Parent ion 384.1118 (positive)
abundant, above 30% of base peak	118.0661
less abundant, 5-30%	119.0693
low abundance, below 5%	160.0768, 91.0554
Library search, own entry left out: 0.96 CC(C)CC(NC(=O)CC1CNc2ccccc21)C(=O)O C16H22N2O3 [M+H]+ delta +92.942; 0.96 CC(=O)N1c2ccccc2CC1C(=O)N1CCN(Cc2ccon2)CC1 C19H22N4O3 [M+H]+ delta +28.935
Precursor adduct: [M+H]+
Candidate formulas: C21H13F4N3 (-0.1 ppm), C20H18ClN3O3 (+2.2 ppm), C11H23F2NO9S (-4.3 ppm), C10H22FNO13 (-7.8 ppm); 139 CHNOPSFCl formulas within 10 ppm
Neutral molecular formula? C20H18ClN3O3
Interpreted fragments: 118.0661 C8H8N+; 91.0554 C7H7+
In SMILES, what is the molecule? CCOc1ccc(-c2noc(C3Cc4ccccc4N3C(C)=O)n2)cc1Cl
Proper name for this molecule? 1-[(2S)-2-[3-(3-chloro-4-ethoxyphenyl)-1,2,4-oxadiazol-5-yl]-2,3-dihydro-1H-indol-1-yl]ethan-1-one
Instrument: Bruker timsTOF Pro 2
Energy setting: 40 eV
Collision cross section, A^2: 268.7
